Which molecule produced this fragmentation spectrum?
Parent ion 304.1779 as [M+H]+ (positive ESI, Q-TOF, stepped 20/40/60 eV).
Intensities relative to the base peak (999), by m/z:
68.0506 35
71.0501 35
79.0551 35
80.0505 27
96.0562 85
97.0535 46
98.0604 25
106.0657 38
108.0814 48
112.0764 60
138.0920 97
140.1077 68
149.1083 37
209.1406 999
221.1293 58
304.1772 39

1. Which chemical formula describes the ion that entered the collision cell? C15H22N5O2+
2. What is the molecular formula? C15H21N5O2
3. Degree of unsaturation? 8
4. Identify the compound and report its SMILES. C1(OC)CC(COc2cccnc2)N(Cc2cnnn2C)C1
